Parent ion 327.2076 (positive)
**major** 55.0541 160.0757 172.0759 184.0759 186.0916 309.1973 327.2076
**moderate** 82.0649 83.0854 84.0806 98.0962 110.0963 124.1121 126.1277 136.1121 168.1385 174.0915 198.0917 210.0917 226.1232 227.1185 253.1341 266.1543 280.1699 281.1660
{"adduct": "[M+H]+", "neutral_mass": "326.1994", "candidate_formulas": "C20H26N2O2 (+2.7 ppm), C10H24F2N8O2 (+4.0 ppm), C14H28F2N2O4 (-4.3 ppm), C17H30ClF3 (+4.6 ppm); 15 CHNOPSFCl formulas within 5 ppm", "formula": "C20H26N2O2", "fragments": "309.1973 C20H25N2O+, 160.0757 C10H10NO+, 55.0541 C4H7+", "neutral_losses": "H2O (water) to 309.1973", "class": "Cinchona alkaloids", "np_class": "Alkaloids / Tryptophan alkaloids", "groups": "alcohol, methoxy, tertiary amine, benzene ring, pyridine, piperidine", "smiles": "C1CN2CC(CC)C1CC2C(O)c1ccnc2ccc(OC)cc12", "instrument": "Orbitrap ID-X", "collision_energy": "NCE 45%"}
